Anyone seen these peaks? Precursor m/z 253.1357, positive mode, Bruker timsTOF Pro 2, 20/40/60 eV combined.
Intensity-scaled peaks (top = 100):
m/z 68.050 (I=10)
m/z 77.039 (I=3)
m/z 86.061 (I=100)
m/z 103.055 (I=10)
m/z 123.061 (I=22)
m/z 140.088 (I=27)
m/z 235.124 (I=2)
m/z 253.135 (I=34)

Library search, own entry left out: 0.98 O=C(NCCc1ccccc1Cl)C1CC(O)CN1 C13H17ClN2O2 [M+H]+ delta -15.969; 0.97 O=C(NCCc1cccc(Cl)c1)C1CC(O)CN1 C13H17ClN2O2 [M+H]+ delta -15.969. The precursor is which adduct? [M+H]+. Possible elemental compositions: C12H22ClFO2 (-3.2 ppm), C13H17FN2O2 (+4.0 ppm), C16H16N2O (+8.6 ppm); 11 CHNOPSFCl formulas within 10 ppm. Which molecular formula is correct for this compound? C13H17FN2O2. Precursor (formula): C13H18FN2O2+. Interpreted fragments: 140.088 C8H11FN+, 123.061 C8H8F+, 86.061 C4H8NO+. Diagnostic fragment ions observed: 77.039 = phenyl. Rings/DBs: 6. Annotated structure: O=C(NCCc1ccccc1F)C1CC(O)CN1.
